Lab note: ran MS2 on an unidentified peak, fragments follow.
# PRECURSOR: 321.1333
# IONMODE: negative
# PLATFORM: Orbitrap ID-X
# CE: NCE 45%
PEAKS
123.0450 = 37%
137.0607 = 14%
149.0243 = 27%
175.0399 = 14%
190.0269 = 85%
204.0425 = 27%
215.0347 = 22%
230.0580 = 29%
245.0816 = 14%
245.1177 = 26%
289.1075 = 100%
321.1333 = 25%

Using [M-H]-, the arithmetic 321.1333 + 1.0073 gives 322.1406 Da for M.
Exam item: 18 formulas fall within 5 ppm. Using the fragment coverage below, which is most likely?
C11H23N4O5P -0.1 ppm, 90%
C10H19FN6O5 +1.5 ppm, 64%
C15H24F2O3S -2.6 ppm, 90%
C17H22O6 -3.3 ppm, 94%
Final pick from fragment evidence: C17H22O6, at -3.3 ppm, RDBE 7.
Consistent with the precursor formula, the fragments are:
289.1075 C16H17O5-, loss of methanol (CH4O)
245.1177 C15H17O3-, loss of C2H4O3
245.0816 C14H13O4-, loss of C3H8O2
Classification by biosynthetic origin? Polyketides > Macrolides
Source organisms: Aspergillus terreus
Thus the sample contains 11-beta-methoxycurvularin (C17H22O6), drawn as COC1CCCC(C)OC(=O)Cc2cc(O)cc(O)c2C(=O)C1.
